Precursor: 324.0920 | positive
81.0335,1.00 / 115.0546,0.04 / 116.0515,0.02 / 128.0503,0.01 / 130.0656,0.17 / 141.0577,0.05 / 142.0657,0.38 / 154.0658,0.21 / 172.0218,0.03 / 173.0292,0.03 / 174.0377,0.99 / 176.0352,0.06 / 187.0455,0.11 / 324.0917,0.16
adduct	[M+H]+
neutral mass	323.0841
candidate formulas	C16H13N5OS (+2.0 ppm), C8H14F5N5OS (+2.5 ppm), C13H11F6N3 (-3.1 ppm), C15H17NO5S (+6.1 ppm), C20H15ClFN (-9.2 ppm); 65 CHNOPSFCl formulas within 10 ppm
formula	C16H13N5OS
fragments	174.0377 C10H8NS+; 173.0292 C10H7NS+; 142.0657 C10H8N+; 141.0577 C10H7N+; 130.0656 C9H8N+; 81.0335 C5H5O+
smiles	c1coc(Cn2nnnc2SCc2cccc3cccnc23)c1
instrument	Bruker timsTOF Pro 2
collision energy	stepped 20/40/60 eV
ccs	170.5
